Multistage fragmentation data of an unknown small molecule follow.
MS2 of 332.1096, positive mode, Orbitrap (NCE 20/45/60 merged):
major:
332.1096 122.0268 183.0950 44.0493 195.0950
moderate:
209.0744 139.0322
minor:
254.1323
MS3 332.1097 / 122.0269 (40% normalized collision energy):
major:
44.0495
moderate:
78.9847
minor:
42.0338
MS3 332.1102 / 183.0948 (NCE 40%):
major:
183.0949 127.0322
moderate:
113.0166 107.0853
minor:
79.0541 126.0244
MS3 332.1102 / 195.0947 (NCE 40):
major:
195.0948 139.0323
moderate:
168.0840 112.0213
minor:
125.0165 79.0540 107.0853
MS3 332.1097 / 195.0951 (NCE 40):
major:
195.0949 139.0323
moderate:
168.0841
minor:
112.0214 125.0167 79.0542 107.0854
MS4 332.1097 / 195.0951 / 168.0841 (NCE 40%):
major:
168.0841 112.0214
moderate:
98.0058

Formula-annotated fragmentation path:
C13H22N3O3S2+, minus C10H14N2OS gives C3H8NO2S+
C13H22N3O3S2+, minus C4H7NO3S gives C9H15N2S+
C13H22N3O3S2+, minus C3H7NO3S gives C10H15N2S+, minus CHN gives C9H14NS+
- How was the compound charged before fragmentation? [M+H]+
- Formula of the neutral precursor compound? C13H21N3O3S2
- Elucidated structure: CCC1CCc2nc(NC(=O)CN(C)S(C)(=O)=O)sc2C1
